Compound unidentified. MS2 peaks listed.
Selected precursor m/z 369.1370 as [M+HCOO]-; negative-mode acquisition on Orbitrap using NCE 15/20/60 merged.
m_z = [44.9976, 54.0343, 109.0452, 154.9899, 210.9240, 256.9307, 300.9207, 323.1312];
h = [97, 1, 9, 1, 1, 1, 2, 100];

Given [M+HCOO]-, one obtains M = 369.1370 - 44.9982 = 324.1388 Da.
Accurate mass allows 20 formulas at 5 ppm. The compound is C18H17FN4O (+0.5 ppm, 12 rings plus double bonds).
Diagnostic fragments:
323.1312 C18H16FN4O-, loss of formic acid from the adduct (CH2O2)
109.0452 C7H6F-, loss of C12H12N4O3
Candidate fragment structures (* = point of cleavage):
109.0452 *Cc1ccc(F)cc1
Pretty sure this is Cn1nc(-c2ccccn2)cc1CNC(=O)Cc1ccc(F)cc1 - formula checks out as C18H17FN4O.
